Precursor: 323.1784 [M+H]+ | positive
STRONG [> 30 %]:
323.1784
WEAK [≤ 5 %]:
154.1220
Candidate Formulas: C15H28FO4P (+0.6 ppm), C17H26N2O2S (-1.2 ppm), C19H27ClO2 (+3.6 ppm), C18H27O3P (+4.2 ppm); 13 CHNOPSFCl formulas within 5 ppm
Formula: C17H26N2O2S
Rdbe: 6
Smiles: Cc1ccsc1CCC(=O)NC1CCN(C2CCOCC2)C1
Instrument: Orbitrap ID-X
Collision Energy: NCE 20
